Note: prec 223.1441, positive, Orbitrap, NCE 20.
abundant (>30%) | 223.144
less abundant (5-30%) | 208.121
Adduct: [M]+
Formula: C12H19N2O2+
Class: Benzene and substituted derivatives / Phenoxy compounds
Smiles: CN(C)C(=O)Oc1cccc([N+](C)(C)C)c1
Name: Neostigmine
